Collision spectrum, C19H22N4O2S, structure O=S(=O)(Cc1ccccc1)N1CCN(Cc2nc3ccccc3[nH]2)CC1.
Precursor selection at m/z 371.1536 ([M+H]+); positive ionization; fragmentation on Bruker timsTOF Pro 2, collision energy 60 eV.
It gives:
s [30-100%]: 91.054 [C7H7+], 131.061 [C8H7N2+]
m [5-30%]: 104.050
w [0-5%]: 65.039 [C5H5+], 77.039 [C6H5+], 219.092
Ion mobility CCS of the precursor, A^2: 185.4
